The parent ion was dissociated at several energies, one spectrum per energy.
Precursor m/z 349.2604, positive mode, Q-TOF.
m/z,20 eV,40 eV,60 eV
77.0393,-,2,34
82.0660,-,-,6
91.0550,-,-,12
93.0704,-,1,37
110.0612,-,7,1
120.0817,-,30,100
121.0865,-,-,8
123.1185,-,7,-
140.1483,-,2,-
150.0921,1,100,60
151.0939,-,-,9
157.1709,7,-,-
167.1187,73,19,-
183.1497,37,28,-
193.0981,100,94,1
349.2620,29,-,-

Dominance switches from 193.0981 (C10H13N2O2+) to 120.0817 (C8H10N+) across the collision energy range.
Adduct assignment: [M+H]+. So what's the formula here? C19H32N4O2. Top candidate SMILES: COc1c(C)cnc(CNC(=O)NC2CC(C)(C)NC(C)(C)C2)c1C.
